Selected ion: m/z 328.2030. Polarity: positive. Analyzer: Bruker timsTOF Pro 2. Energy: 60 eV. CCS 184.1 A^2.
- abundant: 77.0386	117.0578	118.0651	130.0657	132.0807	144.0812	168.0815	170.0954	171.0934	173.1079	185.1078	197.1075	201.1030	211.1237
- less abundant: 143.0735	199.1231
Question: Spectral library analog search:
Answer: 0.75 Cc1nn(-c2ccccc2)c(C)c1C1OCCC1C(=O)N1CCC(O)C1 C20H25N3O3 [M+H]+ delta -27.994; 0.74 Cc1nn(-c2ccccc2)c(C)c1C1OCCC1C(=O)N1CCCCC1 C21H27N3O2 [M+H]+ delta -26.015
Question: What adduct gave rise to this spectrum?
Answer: [M+H]+
Question: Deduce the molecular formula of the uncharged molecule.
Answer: C19H25N3O2
Question: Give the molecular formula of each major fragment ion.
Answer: 211.1237 C14H15N2+, 201.1030 C12H13N2O+, 197.1075 C13H13N2+, 185.1078 C12H13N2+, 173.1079 C11H13N2+, 170.0954 C12H12N+, 168.0815 C12H10N+, 77.0386 C6H5+
Question: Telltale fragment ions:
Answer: 77.0386 = phenyl
Question: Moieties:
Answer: amide; benzene ring; pyrazole
Question: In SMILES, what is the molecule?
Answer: Cc1nn(-c2ccccc2)c(C)c1C1OCCC1C(=O)NC(C)C
